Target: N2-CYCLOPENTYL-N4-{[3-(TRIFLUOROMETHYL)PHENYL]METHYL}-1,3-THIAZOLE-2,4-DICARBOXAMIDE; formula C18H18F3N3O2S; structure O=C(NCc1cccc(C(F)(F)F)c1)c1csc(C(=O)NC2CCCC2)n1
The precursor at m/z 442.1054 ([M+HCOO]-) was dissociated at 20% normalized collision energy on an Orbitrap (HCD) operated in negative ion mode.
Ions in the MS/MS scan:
abundant, 30-100% at m/z 285.0307.
less abundant, 5-30% at m/z 44.9977 396.0994.
